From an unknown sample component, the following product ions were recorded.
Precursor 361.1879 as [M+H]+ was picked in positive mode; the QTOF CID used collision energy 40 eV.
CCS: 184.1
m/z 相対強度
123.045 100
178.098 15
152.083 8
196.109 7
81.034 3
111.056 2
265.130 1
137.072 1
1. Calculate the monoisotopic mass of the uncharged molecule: 360.1798
2. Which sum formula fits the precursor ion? C18H25N4O4+
3. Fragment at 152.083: C7H10N3O+
4. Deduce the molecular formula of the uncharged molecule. C18H24N4O4
5. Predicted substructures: amide, aniline nitrogen, morpholine, furan
6. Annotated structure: Cc1cc(C(=O)N2CCOC(CN(C)c3nccn(C)c3=O)C2)c(C)o1
7. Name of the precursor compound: 3-({[4-(2,5-dimethylfuran-3-carbonyl)morpholin-2-yl]methyl}(methyl)amino)-1-methyl-1,2-dihydropyrazin-2-one
